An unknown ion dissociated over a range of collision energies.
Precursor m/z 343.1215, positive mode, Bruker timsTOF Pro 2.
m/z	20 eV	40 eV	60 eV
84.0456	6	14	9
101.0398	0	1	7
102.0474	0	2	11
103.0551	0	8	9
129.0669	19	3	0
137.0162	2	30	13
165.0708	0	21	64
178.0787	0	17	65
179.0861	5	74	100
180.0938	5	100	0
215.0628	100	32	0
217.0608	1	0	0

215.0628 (C14H12Cl+) rules the low-energy spectrum, and 179.0861 (C14H11+) rules the high-energy one.
Q: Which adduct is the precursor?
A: [M+H]+
Q: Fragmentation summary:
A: 215.0628 C14H12Cl+; 180.0938 C14H12+; 179.0861 C14H11+; 178.0787 C14H10+; 137.0162 C8H6Cl+; 129.0669 C5H9N2O2+; 102.0474 C8H6+; 84.0456 C4H6NO+
Q: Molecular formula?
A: C19H19ClN2O2
Q: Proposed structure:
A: O=C1CCC(C(=O)NC(Cc2ccccc2Cl)c2ccccc2)N1
